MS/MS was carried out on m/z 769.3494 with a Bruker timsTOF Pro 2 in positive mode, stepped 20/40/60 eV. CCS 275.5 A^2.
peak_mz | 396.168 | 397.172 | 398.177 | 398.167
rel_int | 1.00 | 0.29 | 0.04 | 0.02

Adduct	[2M+Na]+
Formula	C23H23N3O2
Fragments	396.168 C23H23N3NaO2+
